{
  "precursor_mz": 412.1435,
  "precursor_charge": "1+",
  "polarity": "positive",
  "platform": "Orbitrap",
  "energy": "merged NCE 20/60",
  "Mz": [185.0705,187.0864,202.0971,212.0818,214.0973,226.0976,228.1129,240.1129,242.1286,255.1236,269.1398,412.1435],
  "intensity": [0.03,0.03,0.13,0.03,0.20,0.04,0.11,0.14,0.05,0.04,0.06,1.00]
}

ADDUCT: [M+H]+
PRECURSOR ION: C20H22N5O3S+
FRAGMENTS: 240.1129 C14H14N3O+; 228.1129 C13H14N3O+; 214.0973 C12H12N3O+
FORMULA: C20H21N5O3S
SMILES: COc1ccccc1-c1ccc(N2CCN(S(=O)(=O)c3cccnc3)CC2)nn1
